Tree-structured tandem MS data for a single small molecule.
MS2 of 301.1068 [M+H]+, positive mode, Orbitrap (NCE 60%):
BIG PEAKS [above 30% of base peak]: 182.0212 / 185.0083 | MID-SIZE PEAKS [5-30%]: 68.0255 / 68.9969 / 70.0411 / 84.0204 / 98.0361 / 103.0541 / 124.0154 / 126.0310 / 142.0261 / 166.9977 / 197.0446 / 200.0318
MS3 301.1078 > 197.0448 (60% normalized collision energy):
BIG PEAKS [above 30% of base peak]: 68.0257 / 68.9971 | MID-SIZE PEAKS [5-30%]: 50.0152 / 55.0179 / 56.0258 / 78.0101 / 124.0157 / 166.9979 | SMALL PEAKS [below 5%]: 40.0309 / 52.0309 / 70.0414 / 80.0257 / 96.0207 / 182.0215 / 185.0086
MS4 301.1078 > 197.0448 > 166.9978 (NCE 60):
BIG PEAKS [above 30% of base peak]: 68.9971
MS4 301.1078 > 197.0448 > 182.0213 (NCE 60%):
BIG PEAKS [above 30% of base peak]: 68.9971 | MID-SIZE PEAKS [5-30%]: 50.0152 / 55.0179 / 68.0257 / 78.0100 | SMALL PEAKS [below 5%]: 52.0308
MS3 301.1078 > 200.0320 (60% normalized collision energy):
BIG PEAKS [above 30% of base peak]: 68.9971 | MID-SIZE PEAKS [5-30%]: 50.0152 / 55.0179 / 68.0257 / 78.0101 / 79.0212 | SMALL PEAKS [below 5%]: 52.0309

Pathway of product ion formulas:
C17H17O5+ -(C8H8)-> C9H9O5+ -(C2H6)-> C7H3O5+
C17H17O5+ -(C8H8)-> C9H9O5+ -(CH3)-> C8H6O5+
- From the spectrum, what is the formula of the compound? C17H16O5
- Canonical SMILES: COc1cc(O)c(O)c(OC)c1C(=O)C=Cc1ccccc1
